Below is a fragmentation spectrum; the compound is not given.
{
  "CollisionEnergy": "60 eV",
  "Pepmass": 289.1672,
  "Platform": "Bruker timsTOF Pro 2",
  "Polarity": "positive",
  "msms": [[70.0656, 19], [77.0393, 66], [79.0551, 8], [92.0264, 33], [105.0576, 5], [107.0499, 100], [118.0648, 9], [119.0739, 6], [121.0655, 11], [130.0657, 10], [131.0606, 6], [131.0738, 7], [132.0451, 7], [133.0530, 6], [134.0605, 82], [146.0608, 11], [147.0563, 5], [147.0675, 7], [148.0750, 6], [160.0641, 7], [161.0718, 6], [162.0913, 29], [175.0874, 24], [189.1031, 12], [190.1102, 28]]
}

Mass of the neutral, [M+H]+ basis: 289.1672 - 1.0073 = 288.1599 Da
18 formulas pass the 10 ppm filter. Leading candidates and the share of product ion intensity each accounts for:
C15H20N4O2 +4.5 ppm, 100%
C10H21ClN8 +7.5 ppm, 80%
C8H17FN10O +9.9 ppm, 95%
C15H20N4O2 (+4.5 ppm, RDBE 8) gives the best fit to the product ions.
Fragment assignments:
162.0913 C10H12NO+, loss of C5H9N3O
134.0605 C8H8NO+, loss of C7H13N3O
107.0499 C7H7O+, loss of C8H14N4O
92.0264 C4H2N3+, loss of C11H19NO2
77.0393 C6H5+, loss of C9H16N4O2; phenyl
In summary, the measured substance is n1nc(C)oc1CN1CCN(c2cccc(OC)c2)CC1, of composition C15H20N4O2.
